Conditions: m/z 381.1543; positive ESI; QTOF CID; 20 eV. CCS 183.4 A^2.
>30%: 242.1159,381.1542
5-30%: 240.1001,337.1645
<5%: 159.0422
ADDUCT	[M+H]+
PRECURSOR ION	C18H20F3N4O2+
FRAGMENTS	337.1645 C17H20F3N4+, 242.1159 C13H15F3N+, 240.1001 C13H13F3N+, 159.0422 C8H6F3+
NEUTRAL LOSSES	CO2 (carbon dioxide) to 337.1645
FORMULA	C18H19F3N4O2
GROUPS	carboxylic acid, tertiary amine, aniline nitrogen, benzene ring, piperidine, trifluoromethyl
SMILES	O=C(O)c1ccc(NC2CCN(Cc3cccc(C(F)(F)F)c3)CC2)nn1
NAME	6-[(1-{[3-(trifluoromethyl)phenyl]methyl}piperidin-4-yl)amino]pyridazine-3-carboxylic acid
